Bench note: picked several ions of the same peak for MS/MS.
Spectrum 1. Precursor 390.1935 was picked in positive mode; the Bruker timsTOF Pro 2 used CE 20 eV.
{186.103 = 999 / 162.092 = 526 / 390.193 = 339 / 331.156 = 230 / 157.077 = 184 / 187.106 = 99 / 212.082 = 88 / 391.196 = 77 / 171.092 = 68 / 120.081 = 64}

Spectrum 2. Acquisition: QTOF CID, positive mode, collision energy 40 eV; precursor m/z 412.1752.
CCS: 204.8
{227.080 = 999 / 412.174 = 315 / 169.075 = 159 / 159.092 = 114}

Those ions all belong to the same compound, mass 389.1862 from 390.1935 as [M+H]+; 389.1860 from 412.1752 as [M+Na]+.
Deduce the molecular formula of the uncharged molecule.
C22H23N5O2
Peak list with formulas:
from the [M+Na]+ precursor, 227.080 C13H11N2O2+; 169.075 C11H9N2+; 159.092 C10H11N2+
Proposed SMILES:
CC(=O)NCc1ccc(CNC(=O)N2Cc3cnn(-c4ccccc4)c3C2)cc1
